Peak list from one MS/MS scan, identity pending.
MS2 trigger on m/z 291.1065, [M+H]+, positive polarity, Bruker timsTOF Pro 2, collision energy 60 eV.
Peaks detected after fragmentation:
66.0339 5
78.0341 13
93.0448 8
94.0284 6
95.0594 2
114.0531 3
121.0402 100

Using [M+H]+, the arithmetic 291.1065 - 1.0073 gives 290.0992 Da for M.
Of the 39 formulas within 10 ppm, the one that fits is C11H13F3N4O2 (+0.6 ppm, RDBE 6).
Explained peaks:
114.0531 C3H7F3N+, loss of C8H7N3O2
93.0448 C5H5N2+, loss of C6H9F3N2O2
78.0341 C5H4N+, loss of C6H10F3N3O2
66.0339 C4H4N+, loss of C7H10F3N3O2
Here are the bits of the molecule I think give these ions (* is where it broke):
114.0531 *N(C)CC(F)(F)F
93.0448 *Nc1cccnc1
78.0341 *c1cccnc1
Result: N-methyl-2-{[(pyridin-3-yl)carbamoyl]amino}-N-(2,2,2-trifluoroethyl)acetamide | C11H13F3N4O2 | CN(CC(F)(F)F)C(=O)CNC(=O)Nc1cccnc1
